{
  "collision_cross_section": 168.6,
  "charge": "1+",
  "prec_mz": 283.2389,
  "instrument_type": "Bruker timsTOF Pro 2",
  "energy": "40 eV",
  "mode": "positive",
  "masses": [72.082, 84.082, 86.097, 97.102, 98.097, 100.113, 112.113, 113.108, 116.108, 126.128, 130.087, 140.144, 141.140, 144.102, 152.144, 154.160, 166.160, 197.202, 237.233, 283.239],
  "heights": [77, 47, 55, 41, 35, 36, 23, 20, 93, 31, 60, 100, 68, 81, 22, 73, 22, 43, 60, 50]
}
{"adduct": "[M+H]+", "formula": "C16H30N2O2", "smiles": "CCC(C(=O)O)N1CCCN(CC2CCCCC2)CC1"}
